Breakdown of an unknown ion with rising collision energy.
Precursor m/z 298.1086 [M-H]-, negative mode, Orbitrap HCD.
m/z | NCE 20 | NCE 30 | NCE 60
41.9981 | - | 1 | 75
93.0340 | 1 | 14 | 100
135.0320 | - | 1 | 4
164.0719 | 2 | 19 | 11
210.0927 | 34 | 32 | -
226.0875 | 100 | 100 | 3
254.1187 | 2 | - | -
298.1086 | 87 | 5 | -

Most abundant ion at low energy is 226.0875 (C14H12NO2-); at high energy it is 93.0340 (C6H5O-).
FORMULA	C17H17NO4
SMILES	CCOc1ccc(C(=O)NCc2cccc(C(=O)O)c2)cc1
